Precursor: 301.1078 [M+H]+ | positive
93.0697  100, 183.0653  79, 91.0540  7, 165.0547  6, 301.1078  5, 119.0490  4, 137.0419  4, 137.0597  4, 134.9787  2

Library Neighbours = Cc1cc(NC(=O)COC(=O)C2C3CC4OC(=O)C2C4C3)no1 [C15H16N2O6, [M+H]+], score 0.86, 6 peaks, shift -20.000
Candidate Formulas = C10H16N6O3S (+0.2 ppm), C9H18ClFN4O4 (+1.5 ppm), C17H16O5 (+2.5 ppm), C10H14ClFN8 (-2.9 ppm); 20 CHNOPSFCl formulas within 5 ppm
Formula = C17H16O5
Fragments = 183.0653 C9H11O4+, 165.0547 C9H9O3+, 137.0597 C8H9O2+, 119.0490 C8H7O+, 93.0697 C7H9+, 91.0540 C7H7+
Smiles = O=C(COC(=O)C1C2CC3OC(=O)C1C3C2)c1ccccc1
Instrument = Orbitrap ID-X
Collision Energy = 30% (normalized)
